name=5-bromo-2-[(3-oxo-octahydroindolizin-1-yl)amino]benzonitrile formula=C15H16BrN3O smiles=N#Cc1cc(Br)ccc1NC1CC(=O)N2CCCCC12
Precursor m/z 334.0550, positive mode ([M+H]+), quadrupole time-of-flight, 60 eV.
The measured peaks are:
strong (>30%): 96.0815 82.0667 138.0920 169.0768 170.0838 80.0509 110.0603 97.0893 110.0990
medium (5-30%): 79.0557 84.0816 96.0453
